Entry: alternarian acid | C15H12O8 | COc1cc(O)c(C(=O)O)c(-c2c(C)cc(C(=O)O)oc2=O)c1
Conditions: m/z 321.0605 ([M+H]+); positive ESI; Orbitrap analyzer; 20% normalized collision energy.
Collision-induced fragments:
Mass	RA
231.065	33
257.045	14
259.060	7
277.071	8
303.050	100
